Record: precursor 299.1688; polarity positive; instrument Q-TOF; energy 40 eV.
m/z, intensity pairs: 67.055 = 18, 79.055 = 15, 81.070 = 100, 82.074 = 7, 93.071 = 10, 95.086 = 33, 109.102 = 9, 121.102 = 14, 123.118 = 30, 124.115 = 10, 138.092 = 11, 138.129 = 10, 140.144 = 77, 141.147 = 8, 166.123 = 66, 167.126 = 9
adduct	[M+H]+
formula	C14H20F2N4O
groups	urea, piperidine, pyrazole
smiles	O=C(Nc1cnn(C(F)F)c1)N1CCC2(CCCC2)CC1
name	N-[1-(difluoromethyl)-1H-pyrazol-4-yl]-8-azaspiro[4.5]decane-8-carboxamide
